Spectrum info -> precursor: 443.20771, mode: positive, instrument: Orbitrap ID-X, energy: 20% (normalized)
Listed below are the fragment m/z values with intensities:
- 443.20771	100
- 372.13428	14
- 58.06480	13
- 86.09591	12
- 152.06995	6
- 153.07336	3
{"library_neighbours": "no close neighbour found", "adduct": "[M+H]+", "neutral_mass": "442.2005", "formula": "C26H26N4O3", "precursor_ion": "C26H27N4O3+", "fragments": "372.13428 C22H18N3O3+; 86.09591 C5H12N+; 58.06480 C3H8N+", "class": "Indoles and derivatives / N-alkylindoles", "smiles": "COc1ccc2c(c1)c(C1=C(c3c[nH]c4ccccc34)C(=O)NC1=O)cn2CCCN(C)C"}
